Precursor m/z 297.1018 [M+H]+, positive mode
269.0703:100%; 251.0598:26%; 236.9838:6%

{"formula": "C12H16N4O3S", "precursor_ion": "C12H17N4O3S+", "fragments": "269.0703 C10H13N4O3S+; 251.0598 C10H11N4O2S+", "groups": "ester, imidazole", "smiles": "CCOC(=O)c1ncn2nc(NCC3CCCO3)sc12", "instrument": "Orbitrap ID-X", "collision_energy": "30% (normalized)"}
